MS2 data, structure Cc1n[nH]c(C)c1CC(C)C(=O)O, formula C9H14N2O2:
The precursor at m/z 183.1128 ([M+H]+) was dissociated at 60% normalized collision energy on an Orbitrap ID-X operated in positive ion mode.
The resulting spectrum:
#m/z (Th),Abundance,assignment
41.038,2,C3H5+
42.034,19,
54.034,4,
68.049,50,
69.057,25,
81.044,8,C4H5N2+
109.076,100,C6H9N2+
